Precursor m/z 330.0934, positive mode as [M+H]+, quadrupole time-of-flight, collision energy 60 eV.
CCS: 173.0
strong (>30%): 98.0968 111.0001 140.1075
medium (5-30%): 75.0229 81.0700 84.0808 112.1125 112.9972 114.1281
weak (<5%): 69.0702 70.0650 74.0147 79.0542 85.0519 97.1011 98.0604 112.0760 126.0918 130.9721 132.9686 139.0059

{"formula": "C15H20ClNO3S", "smiles": "CC1CC(C)CN(C(=O)CS(=O)(=O)c2cccc(Cl)c2)C1", "name": "2-(3-chlorobenzenesulfonyl)-1-(3,5-dimethylpiperidin-1-yl)ethan-1-one"}
